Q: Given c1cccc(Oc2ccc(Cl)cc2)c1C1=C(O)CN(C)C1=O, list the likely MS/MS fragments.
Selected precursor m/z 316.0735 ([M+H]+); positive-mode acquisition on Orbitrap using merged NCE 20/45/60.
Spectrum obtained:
"mz","Int.","Ion"
"316.0734","100","C17H15ClNO3+"
"217.0416","8","C13H10ClO+"
"206.0728","14",""
"205.0649","14","C15H9O+"
"132.0568","34",""
"131.0490","8","C9H7O+"
"103.0540","12","C8H7+"
"44.0494","10","C2H6N+"
